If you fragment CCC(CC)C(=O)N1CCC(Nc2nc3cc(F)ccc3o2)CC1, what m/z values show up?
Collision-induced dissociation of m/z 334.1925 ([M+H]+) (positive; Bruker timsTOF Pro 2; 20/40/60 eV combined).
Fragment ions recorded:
71.087 [3%]
84.082 [15%]
99.082 [2%]
153.047 [19%]
236.121 [100%]
334.193 [76%]
Collision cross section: 178.8
